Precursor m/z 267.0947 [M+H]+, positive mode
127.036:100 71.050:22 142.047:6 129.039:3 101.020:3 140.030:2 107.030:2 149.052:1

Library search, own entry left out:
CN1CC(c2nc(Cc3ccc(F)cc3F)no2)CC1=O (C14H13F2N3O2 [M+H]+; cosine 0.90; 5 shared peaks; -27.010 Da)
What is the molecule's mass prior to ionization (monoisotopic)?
266.0867
Possible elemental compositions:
C6H12F2N8S (+0.2 ppm), C13H12F2N2O2 (+2.8 ppm), C6H9F3N8O (+8.6 ppm), C8H15FN4O3S (+9.5 ppm); 25 CHNOPSFCl formulas within 10 ppm
Elemental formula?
C13H12F2N2O2
Main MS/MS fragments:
127.036 C7H5F2+, 71.050 C4H7O+
Please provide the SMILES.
Fc1cccc(F)c1Cc1noc(C2CCCO2)n1
MS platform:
Bruker timsTOF Pro 2
Which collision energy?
40 eV
CCS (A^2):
153.3
